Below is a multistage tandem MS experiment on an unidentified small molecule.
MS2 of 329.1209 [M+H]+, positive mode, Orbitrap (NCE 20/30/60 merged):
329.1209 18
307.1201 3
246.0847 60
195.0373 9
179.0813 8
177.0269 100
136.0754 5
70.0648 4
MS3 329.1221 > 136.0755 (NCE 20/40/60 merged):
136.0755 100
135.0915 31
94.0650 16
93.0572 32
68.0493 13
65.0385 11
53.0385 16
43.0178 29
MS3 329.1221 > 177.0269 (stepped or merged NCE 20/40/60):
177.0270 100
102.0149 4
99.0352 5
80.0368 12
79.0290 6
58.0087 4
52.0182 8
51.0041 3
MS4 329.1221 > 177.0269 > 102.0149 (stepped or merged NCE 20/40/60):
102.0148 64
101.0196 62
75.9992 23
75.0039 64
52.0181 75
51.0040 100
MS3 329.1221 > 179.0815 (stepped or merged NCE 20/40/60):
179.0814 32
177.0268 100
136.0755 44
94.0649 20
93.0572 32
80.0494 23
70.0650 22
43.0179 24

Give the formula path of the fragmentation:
C14H16F3N4O2+ -(C6H6F3N3O)-> C8H10NO+
C14H16F3N4O2+ -(C8H12N2O)-> C6H4F3N2O+
C14H16F3N4O2+ -(C5H5F3N2)-> C9H11N2O2+
{"formula": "C14H15F3N4O2", "name": "5-METHYL-3-{1-[1-METHYL-3-(TRIFLUOROMETHYL)-1H-PYRAZOLE-5-CARBONYL]PYRROLIDIN-2-YL}-1,2-OXAZOLE", "smiles": "Cc1cc(C2CCCN2C(=O)c2cc(C(F)(F)F)nn2C)no1"}
